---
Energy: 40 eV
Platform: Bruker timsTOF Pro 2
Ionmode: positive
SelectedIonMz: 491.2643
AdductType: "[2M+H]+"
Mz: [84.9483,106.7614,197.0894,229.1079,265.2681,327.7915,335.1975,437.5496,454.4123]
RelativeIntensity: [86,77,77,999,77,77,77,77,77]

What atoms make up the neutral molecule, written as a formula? C12H15N5O. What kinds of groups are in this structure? amide; primary amine; benzene ring. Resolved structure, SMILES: CC(C(=O)Nc1cccc(CN)c1)n1cncn1. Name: N-[3-(aminomethyl)phenyl]-2-(1H-1,2,4-triazol-1-yl)propanamide.
